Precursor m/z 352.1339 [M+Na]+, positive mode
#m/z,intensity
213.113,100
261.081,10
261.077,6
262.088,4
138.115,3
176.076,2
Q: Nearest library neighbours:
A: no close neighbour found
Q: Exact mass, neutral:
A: 329.1449
Q: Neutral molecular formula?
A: C19H23NO2S
Q: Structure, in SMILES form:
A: c1ccc(CS(=O)Cc2ccccc2)cc1NC(=O)C(C)CC
Q: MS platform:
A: Bruker timsTOF Pro 2
Q: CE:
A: 40 eV
Q: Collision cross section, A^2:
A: 181.9
